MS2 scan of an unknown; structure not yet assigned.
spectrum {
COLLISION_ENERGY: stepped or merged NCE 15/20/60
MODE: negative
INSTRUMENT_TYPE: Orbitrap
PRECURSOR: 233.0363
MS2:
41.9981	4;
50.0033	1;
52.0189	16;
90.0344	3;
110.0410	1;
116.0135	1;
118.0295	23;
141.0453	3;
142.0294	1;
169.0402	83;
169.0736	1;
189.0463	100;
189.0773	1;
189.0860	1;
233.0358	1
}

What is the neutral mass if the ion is [M-H]-? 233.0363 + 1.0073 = 234.0436 Da.
Got 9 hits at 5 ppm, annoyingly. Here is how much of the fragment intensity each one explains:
C7H11F4O2P +1.3 ppm, 77%
C6H8ClFN6O +1.5 ppm, 57%
C11H7FN2O3 -2.1 ppm, 99%
C14H6N2O2 +2.8 ppm, 57%
Peak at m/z 41.9981: consistent with CNO- from C11H7FN2O3, impossible for C7H11F4O2P.
C11H7FN2O3 explains the most fragment signal, so it is taken as the formula (-2.1 ppm, 9 rings plus double bonds).
How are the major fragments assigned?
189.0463 C10H6FN2O-, loss of carbon dioxide (CO2)
169.0402 C10H5N2O-, loss of CHFO2
41.9981 CNO-, loss of C10H6FNO2; cyanate
This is 1-(2-FLUOROPHENYL)-6-OXO-1,6-DIHYDROPYRIDAZINE-3-CARBOXYLIC ACID (C11H7FN2O3): O=c1ccc(C(=O)O)nn1-c1ccccc1F
